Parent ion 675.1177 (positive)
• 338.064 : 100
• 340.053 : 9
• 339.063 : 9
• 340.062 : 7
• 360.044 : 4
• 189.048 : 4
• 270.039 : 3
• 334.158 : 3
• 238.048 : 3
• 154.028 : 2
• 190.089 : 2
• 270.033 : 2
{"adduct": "[2M+H]+", "formula": "C14H15N3O3S2", "name": "N-({4-[(1,3-thiazol-2-yl)sulfamoyl]phenyl}methyl)cyclopropanecarboxamide", "smiles": "O=C(NCc1ccc(S(=O)(=O)Nc2nccs2)cc1)C1CC1", "instrument": "Bruker timsTOF Pro 2", "collision_energy": "40 eV", "ccs": "241.5"}
